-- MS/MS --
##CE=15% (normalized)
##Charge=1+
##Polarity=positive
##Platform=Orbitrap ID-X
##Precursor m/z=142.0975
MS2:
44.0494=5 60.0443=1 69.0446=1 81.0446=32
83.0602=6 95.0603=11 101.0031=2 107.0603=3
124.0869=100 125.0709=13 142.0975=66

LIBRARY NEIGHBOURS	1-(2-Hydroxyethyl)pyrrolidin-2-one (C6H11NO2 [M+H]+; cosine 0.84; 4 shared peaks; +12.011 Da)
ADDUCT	[M+H]+
CANDIDATE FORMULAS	C6H11N3O (+0.1 ppm)
FORMULA	C6H11N3O
SMILES	NC(CO)Cc1cnc[nH]1
NAME	L-histidinol
REPORTED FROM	Escherichia coli, Phaseolus vulgaris
